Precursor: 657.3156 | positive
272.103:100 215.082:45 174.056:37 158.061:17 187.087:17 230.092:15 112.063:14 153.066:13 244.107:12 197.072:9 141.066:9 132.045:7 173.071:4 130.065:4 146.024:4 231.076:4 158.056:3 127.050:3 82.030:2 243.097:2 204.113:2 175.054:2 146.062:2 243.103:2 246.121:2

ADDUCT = [2M+H]+
FORMULA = C17H20N4O3
PRECURSOR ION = C34H41N8O6+
SMILES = Cn1c(CNc2ccccc2C(=O)NC2CC2)cc(=O)n(C)c1=O
INSTRUMENT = Bruker timsTOF Pro 2
COLLISION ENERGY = 60 eV
CCS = 240.2
